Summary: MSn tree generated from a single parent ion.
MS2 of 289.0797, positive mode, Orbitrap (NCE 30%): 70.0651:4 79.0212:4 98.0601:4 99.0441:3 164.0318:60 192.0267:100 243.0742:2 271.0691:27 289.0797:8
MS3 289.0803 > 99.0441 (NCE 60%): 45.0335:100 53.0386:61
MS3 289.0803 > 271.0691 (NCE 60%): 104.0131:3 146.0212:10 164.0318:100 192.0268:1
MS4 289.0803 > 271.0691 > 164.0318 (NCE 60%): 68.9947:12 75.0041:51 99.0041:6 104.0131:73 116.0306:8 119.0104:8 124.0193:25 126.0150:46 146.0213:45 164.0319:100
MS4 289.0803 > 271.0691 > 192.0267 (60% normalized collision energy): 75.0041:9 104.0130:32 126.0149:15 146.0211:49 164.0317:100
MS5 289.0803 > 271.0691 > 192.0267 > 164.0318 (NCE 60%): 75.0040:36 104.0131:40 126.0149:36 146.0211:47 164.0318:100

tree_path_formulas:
C12H12F3N2O3+ -(C7H5F3N2O)-> C5H7O2+
C12H12F3N2O3+ -(H2O)-> C12H10F3N2O2+
ADDUCT	[M+H]+
FORMULA	C12H11F3N2O3
SMILES	O=C(O)C1CCN(C(=O)c2ccc(C(F)(F)F)cn2)C1
